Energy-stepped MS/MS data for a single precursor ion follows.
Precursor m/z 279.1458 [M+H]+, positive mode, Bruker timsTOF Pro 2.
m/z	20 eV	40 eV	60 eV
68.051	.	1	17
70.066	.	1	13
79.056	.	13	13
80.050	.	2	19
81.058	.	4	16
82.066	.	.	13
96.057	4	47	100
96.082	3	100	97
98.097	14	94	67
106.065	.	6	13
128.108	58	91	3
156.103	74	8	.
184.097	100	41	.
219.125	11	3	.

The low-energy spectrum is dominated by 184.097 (C9H14NO3+), the high-energy spectrum by 96.057 (C4H6N3+).
Neutral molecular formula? C13H18N4O3
Putative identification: 2-(3-methoxy-2-oxoazepan-1-yl)-N-(pyrimidin-5-yl)acetamide
Give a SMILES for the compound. COC1CCCCN(CC(=O)Nc2cncnc2)C1=O
